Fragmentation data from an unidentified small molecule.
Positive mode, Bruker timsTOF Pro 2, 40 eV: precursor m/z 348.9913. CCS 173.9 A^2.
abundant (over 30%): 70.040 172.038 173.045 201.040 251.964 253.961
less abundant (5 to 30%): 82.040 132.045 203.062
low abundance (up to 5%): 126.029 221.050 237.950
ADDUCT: [M+H]+
NEUTRAL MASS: 347.9834
PRECURSOR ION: C11H9BrF3N4O+
FRAGMENTS: 251.964 C8H6BrF3N+, 237.950 C7H4BrF3N+, 172.038 C8H5F3N+, 82.040 C3H4N3+, 70.040 C2H4N3+
FORMULA: C11H8BrF3N4O
RDBE: 8
GROUPS: amide; benzene ring; trifluoromethyl; aryl bromide
NAME: N-[4-bromo-3-(trifluoromethyl)phenyl]-2-(1H-1,2,3-triazol-1-yl)acetamide
SMILES: O=C(Cn1ccnn1)Nc1ccc(Br)c(C(F)(F)F)c1
